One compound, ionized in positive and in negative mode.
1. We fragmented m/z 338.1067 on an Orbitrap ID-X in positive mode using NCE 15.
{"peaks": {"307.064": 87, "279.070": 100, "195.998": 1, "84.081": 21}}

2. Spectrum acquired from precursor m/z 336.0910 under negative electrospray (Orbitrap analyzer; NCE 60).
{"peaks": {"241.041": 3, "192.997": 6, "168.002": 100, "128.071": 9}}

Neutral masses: 337.0994 from 338.1067 as [M+H]+, 337.0983 from 336.0910 as [M-H]-.
{"formula": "C16H17ClFN3O2", "fragments": "from the [M-H]- precursor, 192.997 C9H3ClFN2-, 168.002 C8H4ClFN-", "name": "1-(3-chloro-5-fluoro-1H-indole-2-carbonyl)-N-methylpiperidine-2-carboxamide", "smiles": "c1cc2[nH]c(C(=O)N3CCCCC3C(=O)NC)c(Cl)c2cc1F"}
